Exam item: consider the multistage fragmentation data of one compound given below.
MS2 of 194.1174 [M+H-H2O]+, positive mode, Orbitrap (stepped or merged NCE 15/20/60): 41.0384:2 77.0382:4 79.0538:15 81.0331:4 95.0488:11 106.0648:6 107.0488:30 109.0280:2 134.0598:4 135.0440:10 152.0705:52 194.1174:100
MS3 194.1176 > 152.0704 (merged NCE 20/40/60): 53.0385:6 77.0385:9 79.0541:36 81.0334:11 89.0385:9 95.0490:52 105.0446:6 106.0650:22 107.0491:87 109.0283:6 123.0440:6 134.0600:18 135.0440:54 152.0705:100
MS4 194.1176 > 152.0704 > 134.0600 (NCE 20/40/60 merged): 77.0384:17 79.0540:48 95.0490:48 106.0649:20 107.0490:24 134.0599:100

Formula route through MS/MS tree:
C11H16NO2+ -(C3H6)-> C8H10NO2+ -(H2O)-> C8H8NO+
1. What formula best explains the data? C11H17NO3
2. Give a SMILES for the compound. CC(C)NCC(O)c1ccc(O)c(O)c1
3. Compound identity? Isoproterenol
